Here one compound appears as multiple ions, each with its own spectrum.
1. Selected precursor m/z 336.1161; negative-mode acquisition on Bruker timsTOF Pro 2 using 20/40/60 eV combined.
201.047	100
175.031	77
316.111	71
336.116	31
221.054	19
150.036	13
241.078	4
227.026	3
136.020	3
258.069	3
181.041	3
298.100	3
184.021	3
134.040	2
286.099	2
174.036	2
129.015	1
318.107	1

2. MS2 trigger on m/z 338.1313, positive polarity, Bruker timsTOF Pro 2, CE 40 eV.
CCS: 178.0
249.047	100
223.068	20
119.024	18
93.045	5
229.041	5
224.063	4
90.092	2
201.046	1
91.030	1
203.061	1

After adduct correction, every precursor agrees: 337.1234 from 336.1161 as [M-H]-; 337.1240 from 338.1313 as [M+H]+.
{"formula": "C16H17F2N3O3", "fragments": "from the [M+H]+ precursor, 249.047 C12H7F2N2O2+; 229.041 C12H6FN2O2+; 223.068 C11H9F2N2O+; 119.024 C6H3N2O+; 93.045 C5H5N2+", "smiles": "CC(CO)N(C)C(=O)Nc1ccnc(Oc2ccc(F)cc2F)c1"}
